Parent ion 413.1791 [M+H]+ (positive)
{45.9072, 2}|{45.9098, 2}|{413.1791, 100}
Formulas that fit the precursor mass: C13H25FN6O8 (+0.1 ppm), C17H28N6O2S2 (+0.7 ppm), C12H29ClN10S2 (+2.8 ppm), C12H28F3N4O6P (+4.8 ppm); 71 CHNOPSFCl formulas within 5 ppm. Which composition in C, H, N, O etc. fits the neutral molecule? C17H28N6O2S2. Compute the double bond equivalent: 7. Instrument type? Orbitrap ID-X. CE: NCE 20.
